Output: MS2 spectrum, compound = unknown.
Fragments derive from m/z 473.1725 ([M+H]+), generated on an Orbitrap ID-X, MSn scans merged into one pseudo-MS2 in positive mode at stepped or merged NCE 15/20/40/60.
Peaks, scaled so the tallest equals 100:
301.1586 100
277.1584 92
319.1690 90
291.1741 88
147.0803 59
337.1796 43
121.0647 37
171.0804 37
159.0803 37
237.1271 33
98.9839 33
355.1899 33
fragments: 337.1796 C22H25O3+; 319.1690 C22H23O2+; 277.1584 C20H21O+; 147.0803 C10H11O+; 121.0647 C8H9O+
formula: C22H30FO8P
smiles: O=C(COP(=O)(O)O)C1(O)C(C)CC2C3CCC4=CC(=O)C=CC4(C)C3(F)C(O)CC21C
